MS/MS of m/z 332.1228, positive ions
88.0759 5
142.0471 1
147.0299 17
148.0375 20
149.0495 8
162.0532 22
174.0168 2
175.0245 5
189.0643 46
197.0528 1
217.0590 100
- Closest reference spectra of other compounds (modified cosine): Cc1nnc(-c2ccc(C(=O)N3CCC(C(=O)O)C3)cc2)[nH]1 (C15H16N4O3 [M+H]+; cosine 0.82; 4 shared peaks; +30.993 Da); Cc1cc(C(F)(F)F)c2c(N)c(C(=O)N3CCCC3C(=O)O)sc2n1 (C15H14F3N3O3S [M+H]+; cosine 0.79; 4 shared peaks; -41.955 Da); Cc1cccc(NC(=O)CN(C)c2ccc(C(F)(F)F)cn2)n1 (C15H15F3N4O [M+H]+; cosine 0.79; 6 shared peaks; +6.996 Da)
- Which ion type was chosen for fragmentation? [M+H]+
- Elemental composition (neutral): C14H16F3N3O3
- What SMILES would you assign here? c1(C(F)(F)F)cnccc1C(=O)NC(C)C(=O)N1CCOCC1
- Common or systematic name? N-[1-(morpholin-4-yl)-1-oxopropan-2-yl]-3-(trifluoromethyl)pyridine-4-carboxamide
- Which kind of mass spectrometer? Bruker timsTOF Pro 2
- Energy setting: 40 eV
- Collision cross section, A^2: 179.8
